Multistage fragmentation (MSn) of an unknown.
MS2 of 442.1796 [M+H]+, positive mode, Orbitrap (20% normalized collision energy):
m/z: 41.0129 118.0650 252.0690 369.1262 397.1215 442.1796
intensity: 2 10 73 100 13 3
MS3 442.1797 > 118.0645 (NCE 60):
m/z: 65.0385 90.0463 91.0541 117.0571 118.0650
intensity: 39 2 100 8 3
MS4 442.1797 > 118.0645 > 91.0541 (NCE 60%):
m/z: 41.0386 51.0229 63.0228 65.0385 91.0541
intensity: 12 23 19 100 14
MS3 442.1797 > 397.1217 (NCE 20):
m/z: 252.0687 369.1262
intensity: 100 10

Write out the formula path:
C23H28N3O4S+ -(C15H20N2O4S)-> C8H8N+ -(CHN)-> C7H7+
C23H28N3O4S+ -(C2H7N)-> C21H21N2O4S+
1. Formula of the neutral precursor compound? C23H27N3O4S
2. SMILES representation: CCNC(=O)C1Cc2ccccc2N1C(=O)c1ccc(S(=O)(=O)N2CCCCC2)cc1
